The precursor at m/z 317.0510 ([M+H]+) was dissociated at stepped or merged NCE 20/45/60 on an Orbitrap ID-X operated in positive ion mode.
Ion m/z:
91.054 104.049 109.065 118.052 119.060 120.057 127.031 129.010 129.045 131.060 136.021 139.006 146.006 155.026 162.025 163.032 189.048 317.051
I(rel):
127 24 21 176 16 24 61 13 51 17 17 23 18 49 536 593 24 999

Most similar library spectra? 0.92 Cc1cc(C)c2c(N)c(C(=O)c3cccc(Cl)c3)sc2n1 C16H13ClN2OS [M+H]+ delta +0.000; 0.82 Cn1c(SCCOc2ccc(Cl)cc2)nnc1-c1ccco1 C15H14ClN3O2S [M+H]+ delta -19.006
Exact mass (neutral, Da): 316.0437
Formulas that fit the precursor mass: C16H13ClN2OS (0.0 ppm), C12H12O10 (+2.1 ppm), C12H16Cl2F2O3 (-2.3 ppm), C11H8ClF3N6 (-4.4 ppm); 36 CHNOPSFCl formulas within 5 ppm
Based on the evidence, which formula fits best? C16H13ClN2OS
Which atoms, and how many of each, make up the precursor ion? C16H14ClN2OS+
Product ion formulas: 163.032 C8H7N2S+, 162.025 C8H6N2S+, 129.045 C8H5N2+, 127.031 C7H8Cl+, 91.054 C7H7+
Connectivity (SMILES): Clc1ccc(OCCSc2ncnc3ccccc23)cc1
